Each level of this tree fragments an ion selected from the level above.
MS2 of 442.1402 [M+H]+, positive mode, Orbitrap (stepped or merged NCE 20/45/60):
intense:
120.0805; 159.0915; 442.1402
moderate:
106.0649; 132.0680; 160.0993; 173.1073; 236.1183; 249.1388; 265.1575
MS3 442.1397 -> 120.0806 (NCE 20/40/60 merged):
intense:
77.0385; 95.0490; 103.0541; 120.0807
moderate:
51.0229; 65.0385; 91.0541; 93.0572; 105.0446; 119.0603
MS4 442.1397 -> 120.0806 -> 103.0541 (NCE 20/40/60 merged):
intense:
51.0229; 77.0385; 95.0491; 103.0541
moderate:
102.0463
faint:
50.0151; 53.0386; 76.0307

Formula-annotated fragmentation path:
C23H22F2N3O2S+ -(C15H12F2N2O2S)-> C8H10N+ -(H3N)-> C8H7+
1. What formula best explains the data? C23H21F2N3O2S
2. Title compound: N-{2-[2-(1-ETHYL-1H-1,3-BENZODIAZOL-2-YL)ETHYL]PHENYL}-2,5-DIFLUOROBENZENE-1-SULFONAMIDE
3. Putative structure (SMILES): CCn1c(CCc2ccccc2NS(=O)(=O)c2cc(F)ccc2F)nc2ccccc21
